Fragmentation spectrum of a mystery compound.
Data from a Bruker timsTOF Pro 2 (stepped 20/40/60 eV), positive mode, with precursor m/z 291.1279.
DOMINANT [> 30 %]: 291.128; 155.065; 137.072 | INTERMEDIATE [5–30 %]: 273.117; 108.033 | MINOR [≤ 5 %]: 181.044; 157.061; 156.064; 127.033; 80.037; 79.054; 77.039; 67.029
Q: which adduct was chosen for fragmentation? [M+H]+
Formula: C14H18N4OS
SMILES: CCCc1cc(C(=O)Nc2nc3c(s2)CCCC3)[nH]n1
